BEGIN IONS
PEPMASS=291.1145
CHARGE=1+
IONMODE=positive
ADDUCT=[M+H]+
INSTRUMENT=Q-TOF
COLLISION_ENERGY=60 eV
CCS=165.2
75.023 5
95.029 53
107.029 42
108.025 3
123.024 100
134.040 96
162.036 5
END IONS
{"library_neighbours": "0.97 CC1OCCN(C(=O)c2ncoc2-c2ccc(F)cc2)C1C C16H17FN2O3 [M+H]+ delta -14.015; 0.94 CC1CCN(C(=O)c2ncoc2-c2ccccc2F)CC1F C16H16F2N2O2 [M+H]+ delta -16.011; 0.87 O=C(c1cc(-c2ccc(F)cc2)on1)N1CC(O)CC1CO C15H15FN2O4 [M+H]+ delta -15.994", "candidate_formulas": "C15H15FN2O3 (+1.9 ppm), C18H14N2O2 (+5.8 ppm), C15H18ClF3 (+8.0 ppm), C10H18N4O4S (+8.1 ppm); 40 CHNOPSFCl formulas within 10 ppm", "formula": "C15H15FN2O3", "groups": "amide, alcohol, benzene ring, aryl fluoride", "smiles": "O=C(NC1CCCC1O)c1ncoc1-c1ccc(F)cc1", "name": "5-(4-fluorophenyl)-N-(2-hydroxycyclopentyl)-1,3-oxazole-4-carboxamide"}
